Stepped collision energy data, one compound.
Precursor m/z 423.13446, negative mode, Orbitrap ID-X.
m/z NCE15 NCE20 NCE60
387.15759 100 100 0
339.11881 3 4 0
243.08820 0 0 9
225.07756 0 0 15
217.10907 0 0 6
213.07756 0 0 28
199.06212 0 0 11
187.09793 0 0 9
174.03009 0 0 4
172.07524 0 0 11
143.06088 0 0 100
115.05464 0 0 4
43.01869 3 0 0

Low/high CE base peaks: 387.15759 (C21H19N6O2-) / 143.06088 (C9H7N2-).
Question: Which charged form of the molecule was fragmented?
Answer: [M+Cl]-
Question: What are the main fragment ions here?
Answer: 387.15759 C21H19N6O2-; 225.07756 C12H9N4O-; 213.07756 C11H9N4O-; 199.06212 C10H7N4O-; 172.07524 C9H8N4-; 143.06088 C9H7N2-
Question: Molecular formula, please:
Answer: C21H20N6O2
Question: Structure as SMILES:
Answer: c1cccc(-c2[nH]ncc2C(=O)Nc2ccc3nc(N4CCOCC4)[nH]c3c2)c1
